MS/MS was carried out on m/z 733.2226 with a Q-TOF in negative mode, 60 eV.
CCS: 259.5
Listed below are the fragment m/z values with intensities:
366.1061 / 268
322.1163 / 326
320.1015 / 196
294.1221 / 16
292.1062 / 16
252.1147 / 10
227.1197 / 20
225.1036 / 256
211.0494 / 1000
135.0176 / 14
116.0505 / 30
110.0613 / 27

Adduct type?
[2M-H]-
Top-ranked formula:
C17H16F3N3O3
Fragmentation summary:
320.1015 C16H13F3N3O-; 225.1036 C14H13N2O-; 211.0494 C10H6F3N2-; 116.0505 C8H6N-
2D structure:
O=C(O)C1CCCCN1C(=O)c1ccc(-n2ccc(C(F)(F)F)n2)cc1
Library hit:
1-{4-[3-(trifluoromethyl)-1H-pyrazol-1-yl]benzoyl}piperidine-2-carboxylic acid
